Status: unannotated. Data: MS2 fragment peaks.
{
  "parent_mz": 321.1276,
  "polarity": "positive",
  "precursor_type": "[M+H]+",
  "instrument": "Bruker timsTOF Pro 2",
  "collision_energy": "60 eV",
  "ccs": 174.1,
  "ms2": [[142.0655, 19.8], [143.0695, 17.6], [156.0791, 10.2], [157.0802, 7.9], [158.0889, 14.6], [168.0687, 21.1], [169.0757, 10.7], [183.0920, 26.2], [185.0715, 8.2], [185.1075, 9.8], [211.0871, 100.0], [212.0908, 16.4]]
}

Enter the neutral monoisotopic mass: 320.1195
Composition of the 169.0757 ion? C11H9N2+
Which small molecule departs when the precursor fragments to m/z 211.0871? C3H10O2S
Composition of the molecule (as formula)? C16H20N2O3S
Total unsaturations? 8
Structural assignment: CCOC(=O)c1cnc2ccc(C)cc2c1NCCS(C)=O
